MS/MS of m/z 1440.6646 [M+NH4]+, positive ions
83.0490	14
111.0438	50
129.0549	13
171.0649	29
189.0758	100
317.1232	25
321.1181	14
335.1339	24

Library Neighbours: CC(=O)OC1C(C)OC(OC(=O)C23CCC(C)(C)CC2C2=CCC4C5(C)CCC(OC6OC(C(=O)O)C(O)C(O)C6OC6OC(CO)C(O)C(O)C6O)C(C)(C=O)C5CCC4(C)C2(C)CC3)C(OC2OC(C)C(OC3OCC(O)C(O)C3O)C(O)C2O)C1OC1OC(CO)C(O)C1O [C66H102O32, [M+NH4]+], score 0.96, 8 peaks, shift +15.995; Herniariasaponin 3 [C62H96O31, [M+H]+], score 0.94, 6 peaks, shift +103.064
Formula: C66H102O33
Precursor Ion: C66H106NO33+
Class: Prenol lipids / Terpene glycosides
Np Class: Terpenoids / Triterpenoids / Oleanane triterpenoids
Groups: carboxylic acid, ester, aldehyde, alcohol, glycoside
Smiles: CC(=O)OC1C(C)OC(OC(=O)C23CCC(C)(C)CC2C2=CCC4C5(C)CCC(OC6OC(C(=O)O)C(O)C(O)C6OC6OC(CO)C(O)C(O)C6O)C(C)(C=O)C5CCC4(C)C2(C)CC3O)C(OC2OC(C)C(OC3OCC(O)C(O)C3O)C(O)C2O)C1OC1OC(CO)C(O)C1O
Reported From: Gypsophila vaccaria
Instrument: Orbitrap ID-X
Collision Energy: NCE 20
